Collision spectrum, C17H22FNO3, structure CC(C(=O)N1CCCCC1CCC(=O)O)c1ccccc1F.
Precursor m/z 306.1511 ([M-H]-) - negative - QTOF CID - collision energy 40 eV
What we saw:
156.1033 : 100 [C8H14NO2-] | 138.0924 : 17 [C8H12NO-] | 110.0976 : 15 [C7H12N-] | 146.0615 : 9 [C9H8NO-]
Collision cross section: 172.6
